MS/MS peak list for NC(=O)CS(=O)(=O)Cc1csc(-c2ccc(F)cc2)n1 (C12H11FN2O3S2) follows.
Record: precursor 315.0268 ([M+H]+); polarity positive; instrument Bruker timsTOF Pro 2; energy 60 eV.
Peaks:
strong (>30%): 122.0406
medium (5-30%): 193.0366 165.0176 95.0296 [C6H4F+] 70.9957
weak (<5%): 192.0283 [C10H7FNS+] 148.0547 145.0104 [C9H5S+]
